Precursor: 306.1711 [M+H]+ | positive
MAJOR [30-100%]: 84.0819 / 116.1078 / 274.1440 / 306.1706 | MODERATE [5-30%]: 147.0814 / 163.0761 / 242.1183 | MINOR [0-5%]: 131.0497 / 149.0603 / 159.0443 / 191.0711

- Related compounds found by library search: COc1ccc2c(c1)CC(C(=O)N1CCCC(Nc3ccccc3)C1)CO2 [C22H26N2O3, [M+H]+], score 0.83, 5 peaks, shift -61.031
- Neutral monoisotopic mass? 305.1627
- Which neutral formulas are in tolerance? C10H20F5N5 (-0.2 ppm), C17H23NO4 (+3.7 ppm), C10H20FN7O3 (+8.7 ppm), C8H22F3N7S (+9.4 ppm); 19 CHNOPSFCl formulas within 10 ppm
- Which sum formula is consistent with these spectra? C17H23NO4
- Product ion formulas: 274.1440 C16H20NO3+, 242.1183 C15H16NO2+, 163.0761 C10H11O2+, 147.0814 C10H11O+, 116.1078 C6H14NO+, 84.0819 C5H10N+
- Are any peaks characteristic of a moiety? 84.0819 = tetrahydropyridinium (piperidine type)
- Write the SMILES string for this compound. COC(=O)c1ccc(CCC(=O)N2CCC(OC)CC2)cc1
- MS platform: Bruker timsTOF Pro 2
- CE: 20 eV
- Collision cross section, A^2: 176.7
